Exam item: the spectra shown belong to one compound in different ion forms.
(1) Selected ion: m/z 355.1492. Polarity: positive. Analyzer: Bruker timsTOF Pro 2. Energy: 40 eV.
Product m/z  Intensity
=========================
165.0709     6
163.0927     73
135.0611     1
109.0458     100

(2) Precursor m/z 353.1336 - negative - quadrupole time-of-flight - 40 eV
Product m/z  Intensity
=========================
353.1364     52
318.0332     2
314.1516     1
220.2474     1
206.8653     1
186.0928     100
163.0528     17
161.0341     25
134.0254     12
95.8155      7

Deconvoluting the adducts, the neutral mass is 354.1419 from 355.1492 as [M+H]+, 354.1409 from 353.1336 as [M-H]-.
Q: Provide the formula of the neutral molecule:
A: C17H23FN2O3S
Q: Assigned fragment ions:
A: from the [M-H]- precursor, 186.0928 C12H12NO-
Q: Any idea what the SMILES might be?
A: CS(=O)(=O)NC1CCN(C(=O)C2(c3ccccc3F)CCCC2)C1
